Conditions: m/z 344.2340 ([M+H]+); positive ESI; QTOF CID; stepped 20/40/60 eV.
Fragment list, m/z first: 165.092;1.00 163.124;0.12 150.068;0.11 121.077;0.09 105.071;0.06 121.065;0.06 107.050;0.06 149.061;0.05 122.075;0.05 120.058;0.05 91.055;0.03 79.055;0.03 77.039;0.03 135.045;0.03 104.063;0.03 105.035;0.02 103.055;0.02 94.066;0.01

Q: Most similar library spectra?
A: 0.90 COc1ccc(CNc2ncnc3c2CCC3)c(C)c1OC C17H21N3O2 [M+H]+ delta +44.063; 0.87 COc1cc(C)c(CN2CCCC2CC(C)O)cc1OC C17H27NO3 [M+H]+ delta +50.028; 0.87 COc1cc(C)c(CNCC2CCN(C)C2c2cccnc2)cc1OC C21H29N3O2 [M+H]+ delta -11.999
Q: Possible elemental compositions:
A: C20H29N3O2 (+2.2 ppm), C10H30FN9OS (-3.2 ppm), C19H34ClNO2 (-3.2 ppm), C14H31F2N3O4 (-4.5 ppm), C15H29F4N3O (+6.0 ppm); 21 CHNOPSFCl formulas within 10 ppm
Q: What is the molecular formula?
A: C20H29N3O2
Q: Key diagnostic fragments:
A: 121.065 = methoxybenzyl; 107.050 = hydroxybenzyl; 91.055 = benzyl/tropylium; 77.039 = phenyl
Q: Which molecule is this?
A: N-[(3,4-dimethoxy-2-methylphenyl)methyl]-1-(propan-2-yl)-4,5,6,7-tetrahydro-1H-indazol-7-amine
Q: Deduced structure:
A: COc1ccc(CNC2CCCc3cnn(C(C)C)c32)c(C)c1OC
